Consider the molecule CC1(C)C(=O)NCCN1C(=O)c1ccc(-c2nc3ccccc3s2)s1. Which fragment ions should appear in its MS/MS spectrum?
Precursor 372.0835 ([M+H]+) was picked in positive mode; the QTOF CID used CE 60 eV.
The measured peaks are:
- INTENSE: 215.994 [C11H6NS2+]	243.989 [C12H6NOS2+]
- MODERATE: 172.022	218.009 [C11H8NS2+]
- FAINT: 173.030 [C10H7NS+]	109.011
Ion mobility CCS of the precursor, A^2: 191.4
